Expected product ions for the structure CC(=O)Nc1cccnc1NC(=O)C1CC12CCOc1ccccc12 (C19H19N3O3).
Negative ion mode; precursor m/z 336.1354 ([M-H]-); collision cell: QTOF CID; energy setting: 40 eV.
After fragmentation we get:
Tall: 108.0570 [C5H6N3-] 159.0816 [C11H11O-]
Medium: 157.0657 [C11H9O-] 150.0672 [C7H8N3O-] 134.0360 [C6H4N3O-] 276.1158 [C17H14N3O-] 141.0708 [C11H9-] 185.0605 [C12H9O2-] 132.0564 [C7H6N3-]
Short: 130.0422 [C7H4N3-] 148.0516 [C7H6N3O-] 131.0491 [C9H7O-]
Ion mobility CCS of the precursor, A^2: 182.3
